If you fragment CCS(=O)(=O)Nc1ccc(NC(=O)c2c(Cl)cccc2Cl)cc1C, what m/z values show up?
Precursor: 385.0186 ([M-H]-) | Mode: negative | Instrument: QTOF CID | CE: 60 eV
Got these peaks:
63.9631 <575> (O2S-),
93.0021 <547> (C2H5O2S-),
219.0567 <390> (C14H7N2O-),
220.0656 <156>,
255.0327 <999> (C14H8ClN2O-),
255.0420 <406>,
255.0483 <140>
Ion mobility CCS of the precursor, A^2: 184.3
